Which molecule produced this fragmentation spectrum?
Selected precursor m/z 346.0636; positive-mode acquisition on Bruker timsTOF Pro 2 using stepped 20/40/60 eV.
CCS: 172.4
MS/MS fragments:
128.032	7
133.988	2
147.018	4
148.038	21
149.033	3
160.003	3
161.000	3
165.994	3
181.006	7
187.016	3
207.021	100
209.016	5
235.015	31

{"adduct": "[M+H]+", "fragments": "235.015 C8H6F3N2OS+", "formula": "C14H11F4N3OS", "rdbe": "9", "groups": "amide; thioether; benzene ring; pyrimidine; trifluoromethyl; aryl fluoride", "smiles": "c1ccc(F)c(NC(=O)C(C)Sc2nccc(C(F)(F)F)n2)c1"}
